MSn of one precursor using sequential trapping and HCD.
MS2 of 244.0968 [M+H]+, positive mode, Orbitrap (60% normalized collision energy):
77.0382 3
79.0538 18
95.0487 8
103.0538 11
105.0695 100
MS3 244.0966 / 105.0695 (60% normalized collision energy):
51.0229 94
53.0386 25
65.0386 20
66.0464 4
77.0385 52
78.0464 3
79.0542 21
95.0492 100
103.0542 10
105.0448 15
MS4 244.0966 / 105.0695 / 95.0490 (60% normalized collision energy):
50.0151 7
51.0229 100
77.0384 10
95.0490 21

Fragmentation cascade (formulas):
C14H14NO3+, minus C6H5NO3 gives C8H9+
{"formula": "C14H13NO3", "smiles": "Cc1cccc(Cn2cccc(C(=O)O)c2=O)c1"}
